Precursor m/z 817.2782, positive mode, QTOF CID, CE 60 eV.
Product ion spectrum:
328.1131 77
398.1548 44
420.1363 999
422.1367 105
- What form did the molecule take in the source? [2M+Na]+
- Anyone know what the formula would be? C21H23N3O3S
- Functional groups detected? amide; benzene ring; furan; thiazole
- Write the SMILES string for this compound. c12ccccc1cc(-c1nc(C(=O)N3CCCN(C(=O)C(C)C)CC3)cs1)o2
